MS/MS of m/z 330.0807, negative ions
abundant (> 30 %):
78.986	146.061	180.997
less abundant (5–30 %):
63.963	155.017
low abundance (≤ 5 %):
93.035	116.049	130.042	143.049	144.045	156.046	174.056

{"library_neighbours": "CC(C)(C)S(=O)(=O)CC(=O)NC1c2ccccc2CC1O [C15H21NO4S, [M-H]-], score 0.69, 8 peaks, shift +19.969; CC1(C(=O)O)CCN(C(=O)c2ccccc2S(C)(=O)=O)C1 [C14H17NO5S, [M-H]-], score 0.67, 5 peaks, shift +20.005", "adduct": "[M-H]-", "neutral_mass": "331.0878", "formula": "C17H17NO4S", "groups": "amide, sulfone, alcohol, benzene ring", "smiles": "O=S(C)(=O)c1ccccc1C(=O)NC1c2ccccc2CC1O", "instrument": "Bruker timsTOF Pro 2", "collision_energy": "40 eV", "ccs": "175.3"}
